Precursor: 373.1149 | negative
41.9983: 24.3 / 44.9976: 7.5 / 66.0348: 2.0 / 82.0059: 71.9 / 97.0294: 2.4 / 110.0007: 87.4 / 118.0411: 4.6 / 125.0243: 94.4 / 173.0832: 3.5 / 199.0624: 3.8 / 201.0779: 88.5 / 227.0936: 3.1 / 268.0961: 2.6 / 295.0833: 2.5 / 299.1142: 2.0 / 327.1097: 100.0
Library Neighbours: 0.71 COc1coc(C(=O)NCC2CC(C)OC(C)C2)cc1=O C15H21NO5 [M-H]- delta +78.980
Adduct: [M+HCOO]-
Candidate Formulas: C16H16N4O4 (-1.4 ppm), C15H24Cl2F2O (-1.6 ppm), C9H18F6N4S (+3.2 ppm), C16H19ClF2N2O (+4.0 ppm), C11H19F3N4O2S (-4.2 ppm); 30 CHNOPSFCl formulas within 5 ppm
Formula: C16H16N4O4
Fragments: 327.1097 C16H15N4O4-; 201.0779 C10H9N4O-; 173.0832 C9H9N4-; 125.0243 C6H5O3-; 118.0411 C6H4N3-; 82.0059 C4H2O2-; 41.9983 CNO-
Smiles: COc1coc(C(=O)NCCCc2nnc3ccccn23)cc1=O
Instrument: Orbitrap ID-X, MSn scans merged into one pseudo-MS2
Collision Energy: stepped or merged NCE 15/20/40/60
